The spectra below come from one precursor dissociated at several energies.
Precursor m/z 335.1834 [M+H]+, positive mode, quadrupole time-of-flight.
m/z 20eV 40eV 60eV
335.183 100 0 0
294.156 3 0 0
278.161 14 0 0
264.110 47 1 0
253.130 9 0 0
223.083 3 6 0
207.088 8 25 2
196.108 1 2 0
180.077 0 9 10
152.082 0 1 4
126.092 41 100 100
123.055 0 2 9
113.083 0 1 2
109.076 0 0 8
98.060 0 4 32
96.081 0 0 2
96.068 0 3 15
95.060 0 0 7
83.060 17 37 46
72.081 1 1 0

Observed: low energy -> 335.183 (C15H23N6O3+) base peak; high energy -> 126.092 (C7H12NO+) base peak.
Question: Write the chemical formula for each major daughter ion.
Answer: 264.110 C11H14N5O3+, 207.088 C9H11N4O2+, 180.077 C8H10N3O2+, 126.092 C7H12NO+, 98.060 C5H8NO+, 96.068 C5H8N2+, 83.060 C4H7N2+
Question: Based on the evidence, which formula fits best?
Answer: C15H22N6O3
Question: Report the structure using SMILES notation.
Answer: CCN1CCOC(CNC(=O)c2nonc2C)C1c1cncn1C
